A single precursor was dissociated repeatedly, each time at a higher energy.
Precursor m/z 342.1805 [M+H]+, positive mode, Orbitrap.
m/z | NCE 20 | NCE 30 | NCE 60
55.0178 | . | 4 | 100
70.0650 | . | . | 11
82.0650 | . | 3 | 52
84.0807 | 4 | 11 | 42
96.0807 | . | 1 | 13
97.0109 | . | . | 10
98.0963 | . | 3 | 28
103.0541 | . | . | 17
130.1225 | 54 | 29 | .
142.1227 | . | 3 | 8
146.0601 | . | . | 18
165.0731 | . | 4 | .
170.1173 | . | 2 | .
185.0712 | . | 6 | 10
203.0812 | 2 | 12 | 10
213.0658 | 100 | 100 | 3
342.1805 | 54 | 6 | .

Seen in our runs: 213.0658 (C12H9N2O2+) tops the low-energy scan, 55.0178 (C3H3O+) tops the high-energy scan.
Question: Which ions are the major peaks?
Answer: 213.0658 C12H9N2O2+; 203.0812 C11H11N2O2+; 130.1225 C7H16NO+; 98.0963 C6H12N+; 96.0807 C6H10N+; 84.0807 C5H10N+; 82.0650 C5H8N+; 70.0650 C4H8N+
Question: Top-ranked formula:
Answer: C19H23N3O3
Question: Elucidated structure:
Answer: CCOC1CCCN(C(=O)Cn2cnc(-c3ccccc3)cc2=O)C1
